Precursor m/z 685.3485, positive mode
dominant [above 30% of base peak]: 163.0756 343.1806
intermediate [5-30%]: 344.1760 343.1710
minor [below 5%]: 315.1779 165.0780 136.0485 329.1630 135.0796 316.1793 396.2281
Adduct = [2M+H]+
Formula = C18H22N4O3
Smiles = Cn1cc(N2CCN(Cc3cccc4c3OCCCO4)CC2=O)cn1
Instrument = Bruker timsTOF Pro 2
Collision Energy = 40 eV
Ccs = 248.7
